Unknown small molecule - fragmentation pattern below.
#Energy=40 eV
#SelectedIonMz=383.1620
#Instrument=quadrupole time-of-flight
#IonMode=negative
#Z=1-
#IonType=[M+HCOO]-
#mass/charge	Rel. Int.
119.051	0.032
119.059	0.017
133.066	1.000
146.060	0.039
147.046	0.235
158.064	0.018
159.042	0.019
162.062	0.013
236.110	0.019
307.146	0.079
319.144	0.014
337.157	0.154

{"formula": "C20H22N2O3", "name": "N-{[3-(ethylcarbamoyl)phenyl]methyl}-3,4-dihydro-2H-1-benzopyran-3-carboxamide", "smiles": "CCNC(=O)c1cccc(CNC(=O)C2COc3ccccc3C2)c1"}
